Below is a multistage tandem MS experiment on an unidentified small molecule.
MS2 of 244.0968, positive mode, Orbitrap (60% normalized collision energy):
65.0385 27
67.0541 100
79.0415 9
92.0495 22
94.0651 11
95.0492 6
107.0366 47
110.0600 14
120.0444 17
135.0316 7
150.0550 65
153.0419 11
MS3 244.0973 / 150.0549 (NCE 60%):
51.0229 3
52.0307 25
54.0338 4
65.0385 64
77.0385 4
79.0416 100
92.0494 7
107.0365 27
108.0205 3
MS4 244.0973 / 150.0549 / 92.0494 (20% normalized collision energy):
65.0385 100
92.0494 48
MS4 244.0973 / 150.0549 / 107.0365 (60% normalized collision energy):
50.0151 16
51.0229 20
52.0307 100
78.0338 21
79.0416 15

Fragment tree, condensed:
C14H14NO3+, minus C6H6O gives C8H8NO2+, minus C2H2O2 gives C6H6N+
C14H14NO3+, minus C6H6O gives C8H8NO2+, minus C2H3O gives C6H5NO+
{"adduct": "[M+H-H2O]+", "formula": "C14H15NO4", "smiles": "COc1cc(NC(=O)C2CC=CC2)ccc1C(=O)O", "name": "4-(cyclopent-3-ene-1-amido)-2-methoxybenzoic acid"}
